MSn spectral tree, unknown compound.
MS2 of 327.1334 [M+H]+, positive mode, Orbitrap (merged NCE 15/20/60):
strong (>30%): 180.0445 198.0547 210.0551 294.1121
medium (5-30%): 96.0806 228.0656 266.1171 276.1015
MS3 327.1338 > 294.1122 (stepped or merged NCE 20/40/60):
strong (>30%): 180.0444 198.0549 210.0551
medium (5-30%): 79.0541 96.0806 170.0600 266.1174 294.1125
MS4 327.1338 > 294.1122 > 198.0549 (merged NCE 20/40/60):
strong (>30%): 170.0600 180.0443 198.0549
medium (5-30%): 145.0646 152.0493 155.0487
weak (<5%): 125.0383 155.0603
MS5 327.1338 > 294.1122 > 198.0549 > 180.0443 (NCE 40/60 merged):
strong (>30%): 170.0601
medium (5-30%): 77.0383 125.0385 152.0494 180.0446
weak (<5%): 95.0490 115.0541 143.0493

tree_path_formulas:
C18H19N2O4+ -(H3NO)-> C18H16NO3+ -(C6H8O)-> C12H8NO2+ -(H2O)-> C12H6NO+
- Best-fit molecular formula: C18H18N2O4
- Common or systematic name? scriptaid
- Structure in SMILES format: c1ccc2cccc3c2c1C(=O)N(CCCCCC(=O)NO)C3=O
